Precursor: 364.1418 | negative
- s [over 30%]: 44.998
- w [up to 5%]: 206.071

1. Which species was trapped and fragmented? [M+HCOO]-
2. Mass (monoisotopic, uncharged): 319.1433
3. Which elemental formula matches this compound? C18H17N5O
4. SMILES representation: Cc1cc(N=CN2CCOCC2)n2c(nc3ccccc32)c1C#N
5. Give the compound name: 3-methyl-1-[(4-morpholinylmethylene)amino]pyrido[1,2-a]benzimidazole-4-carbonitrile
6. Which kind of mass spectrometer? Orbitrap ID-X
7. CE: NCE 60
